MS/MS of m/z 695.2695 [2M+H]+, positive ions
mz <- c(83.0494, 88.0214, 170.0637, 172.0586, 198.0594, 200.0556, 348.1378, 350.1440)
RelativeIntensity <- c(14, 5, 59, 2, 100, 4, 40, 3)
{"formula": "C17H21N3O3S", "fragments": "348.1378 C17H22N3O3S+; 198.0594 C9H12NO2S+; 170.0637 C8H12NOS+; 88.0214 C3H6NS+; 83.0494 C5H7O+", "rdbe": "9", "groups": "amide, thioether, benzene ring", "smiles": "NC(=O)Cc1ccc(NC(=O)C2CSCN2C(=O)C2CCC2)cc1", "instrument": "Bruker timsTOF Pro 2", "collision_energy": "stepped 20/40/60 eV", "ccs": "263.1"}
